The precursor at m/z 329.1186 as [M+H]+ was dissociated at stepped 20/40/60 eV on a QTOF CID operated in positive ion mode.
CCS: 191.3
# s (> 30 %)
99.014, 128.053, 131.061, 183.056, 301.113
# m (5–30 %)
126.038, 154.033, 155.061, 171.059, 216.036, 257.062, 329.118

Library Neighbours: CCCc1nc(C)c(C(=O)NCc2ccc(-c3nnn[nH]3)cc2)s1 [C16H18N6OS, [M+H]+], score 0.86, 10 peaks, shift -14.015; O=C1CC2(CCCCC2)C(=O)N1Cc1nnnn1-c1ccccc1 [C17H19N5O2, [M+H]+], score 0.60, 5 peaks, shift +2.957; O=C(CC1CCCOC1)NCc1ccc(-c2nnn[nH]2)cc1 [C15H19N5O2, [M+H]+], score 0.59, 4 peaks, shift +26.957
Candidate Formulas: C12H17FN6O2S (-1.4 ppm), C15H16N6OS (+2.1 ppm), C17H17ClN4O (+6.8 ppm), C12H12N10O2 (-9.6 ppm); 66 CHNOPSFCl formulas within 10 ppm
Formula: C15H16N6OS
Fragments: 171.059 C7H11N2OS+, 128.053 C6H10NS+, 99.014 C4H5NS+
Smiles: CCCc1ncc(C(=O)NCc2ccc(-c3nnn[nH]3)cc2)s1
Name: 2-propyl-N-{[4-(1H-1,2,3,4-tetrazol-5-yl)phenyl]methyl}-1,3-thiazole-5-carboxamide
